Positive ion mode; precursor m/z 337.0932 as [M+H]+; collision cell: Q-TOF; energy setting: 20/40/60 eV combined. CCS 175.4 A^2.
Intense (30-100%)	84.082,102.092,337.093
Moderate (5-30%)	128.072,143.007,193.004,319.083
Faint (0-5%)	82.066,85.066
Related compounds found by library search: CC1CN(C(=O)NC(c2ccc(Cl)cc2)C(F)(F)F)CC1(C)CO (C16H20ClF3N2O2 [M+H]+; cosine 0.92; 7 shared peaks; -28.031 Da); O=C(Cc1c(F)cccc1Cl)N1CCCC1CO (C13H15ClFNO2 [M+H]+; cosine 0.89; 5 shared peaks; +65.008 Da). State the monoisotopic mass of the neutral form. 336.0852. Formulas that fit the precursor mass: C9H22ClN2O7P (+1.8 ppm), C14H16ClF3N2O2 (+2.0 ppm), C12H20F4O2S2 (+5.5 ppm), C13H20O8S (-5.8 ppm); 94 CHNOPSFCl formulas within 10 ppm. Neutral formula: C14H16ClF3N2O2. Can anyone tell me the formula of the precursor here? C14H17ClF3N2O2+. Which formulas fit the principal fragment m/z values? 319.083 C14H15ClF3N2O+, 193.004 C8H5ClF3+, 128.072 C6H10NO2+, 102.092 C5H12NO+, 85.066 C5H9O+, 84.082 C5H10N+. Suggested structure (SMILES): C(O)C1CCCN1C(=O)NC(c1ccc(Cl)cc1)C(F)(F)F. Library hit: (2S)-N-[1-(4-chlorophenyl)-2,2,2-trifluoroethyl]-2-(hydroxymethyl)pyrrolidine-1-carboxamide.
